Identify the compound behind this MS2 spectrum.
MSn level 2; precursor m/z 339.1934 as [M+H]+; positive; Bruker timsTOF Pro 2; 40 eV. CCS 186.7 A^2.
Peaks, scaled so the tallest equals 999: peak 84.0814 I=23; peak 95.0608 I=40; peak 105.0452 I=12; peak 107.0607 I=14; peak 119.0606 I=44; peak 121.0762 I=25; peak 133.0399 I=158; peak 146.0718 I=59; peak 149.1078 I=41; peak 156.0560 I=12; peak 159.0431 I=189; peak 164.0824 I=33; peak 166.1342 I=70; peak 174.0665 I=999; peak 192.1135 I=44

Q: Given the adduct [M+H]+, what is the neutral mass? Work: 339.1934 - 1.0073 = 338.1861 Da.
Candidates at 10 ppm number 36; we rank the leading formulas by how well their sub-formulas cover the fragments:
C18H22N6O +1.8 ppm, 100%
C15H23FN6O2 -1.6 ppm, 99%
C16H27N4O2P -3.1 ppm, 99%
C15H26N6OS -8.2 ppm, 99%
Most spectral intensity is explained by C18H22N6O; it sits at +1.8 ppm with RDBE 11.
How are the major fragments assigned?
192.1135 C10H14N3O+, loss of C8H9N3
174.0665 C9H8N3O+, loss of C9H15N3
166.1342 C9H16N3+, loss of C9H7N3O
164.0824 C8H10N3O+, loss of C10H13N3
149.1078 C9H13N2+, loss of C9H10N4O
146.0718 C8H8N3+, loss of C10H15N3O
133.0399 C7H5N2O+, loss of C11H18N4
119.0606 C7H7N2+, loss of C11H16N4O
95.0608 C5H7N2+, loss of C13H16N4O
Suggested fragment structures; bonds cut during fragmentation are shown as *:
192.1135 *C(=O)N1CCC(c2ccnn2C)CC1
174.0665 *C(=O)c1c[nH]cc1-c1cnn(C)c1
166.1342 *N1CCC(c2ccnn2C)CC1
149.1078 *CCC(CC*)c1ccnn1C
Which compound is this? 1-[4-(1-methyl-1H-pyrazol-4-yl)-1H-pyrrole-3-carbonyl]-4-(1-methyl-1H-pyrazol-5-yl)piperidine, C18H22N6O, SMILES [nH]1cc(C(=O)N2CCC(c3ccnn3C)CC2)c(-c2cnn(C)c2)c1.
